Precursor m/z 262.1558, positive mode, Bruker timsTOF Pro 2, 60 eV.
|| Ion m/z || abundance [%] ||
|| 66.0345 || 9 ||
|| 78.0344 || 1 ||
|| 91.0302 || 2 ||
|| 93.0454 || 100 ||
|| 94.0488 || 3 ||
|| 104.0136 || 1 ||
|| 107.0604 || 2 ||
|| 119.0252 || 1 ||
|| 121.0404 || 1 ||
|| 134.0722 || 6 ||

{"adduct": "[M+H]+", "formula": "C14H19N3O2", "name": "N-methyl-6-[(1R,2R)-2-propylcyclopropaneamido]pyridine-2-carboxamide", "smiles": "C1(CCC)CC1C(=O)Nc1cccc(C(=O)NC)n1"}
